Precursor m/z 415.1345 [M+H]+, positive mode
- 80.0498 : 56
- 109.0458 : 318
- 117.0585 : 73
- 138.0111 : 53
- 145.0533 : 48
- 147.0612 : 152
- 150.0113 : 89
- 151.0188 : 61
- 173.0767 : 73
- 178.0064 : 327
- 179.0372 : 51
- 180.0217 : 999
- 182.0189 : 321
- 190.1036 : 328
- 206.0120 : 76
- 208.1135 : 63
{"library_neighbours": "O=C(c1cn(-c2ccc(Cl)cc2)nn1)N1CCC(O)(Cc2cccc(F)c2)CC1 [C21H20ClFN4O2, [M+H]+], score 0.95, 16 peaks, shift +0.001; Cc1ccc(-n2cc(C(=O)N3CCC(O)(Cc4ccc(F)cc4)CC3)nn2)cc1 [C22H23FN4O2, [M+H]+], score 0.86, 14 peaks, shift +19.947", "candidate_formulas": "C21H20ClFN4O2 (+3.2 ppm), C26H22O3S (-4.2 ppm), C22H23O6P (+9.7 ppm); 210 CHNOPSFCl formulas within 10 ppm", "formula": "C21H20ClFN4O2", "fragments": "206.0120 C9H5ClN3O+; 190.1036 C12H13FN+; 173.0767 C12H10F+; 147.0612 C10H8F+; 109.0458 C7H6F+", "diagnostic_ions": "109.0458 = fluorobenzyl", "smiles": "O=C(c1cn(-c2ccc(Cl)cc2)nn1)N1CCC(O)(Cc2ccc(F)cc2)CC1", "instrument": "Bruker timsTOF Pro 2", "collision_energy": "40 eV", "ccs": "204.9"}
